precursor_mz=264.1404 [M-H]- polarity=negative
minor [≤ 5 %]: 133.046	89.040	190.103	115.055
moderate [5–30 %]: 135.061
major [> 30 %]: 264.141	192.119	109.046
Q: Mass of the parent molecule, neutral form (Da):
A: 265.1478
Q: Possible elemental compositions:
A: C15H20FNO2 (-0.5 ppm), C18H19NO (+3.8 ppm), C8H17F2N7O (+5.3 ppm), C13H19F4N (+8.7 ppm), C15H23NOS (-8.9 ppm); 10 CHNOPSFCl formulas within 10 ppm
Q: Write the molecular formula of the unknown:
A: C15H20FNO2
Q: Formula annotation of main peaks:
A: 192.119 C12H15FN-, 135.061 C9H8F-, 133.046 C9H6F-, 109.046 C7H6F-
Q: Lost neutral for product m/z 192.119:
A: C3H4O2
Q: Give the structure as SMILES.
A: C1(Cc2cccc(F)c2)CCN(CCC(=O)O)CC1
Q: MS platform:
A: Bruker timsTOF Pro 2
Q: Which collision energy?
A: 20/40/60 eV combined
Q: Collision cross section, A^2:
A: 171.3
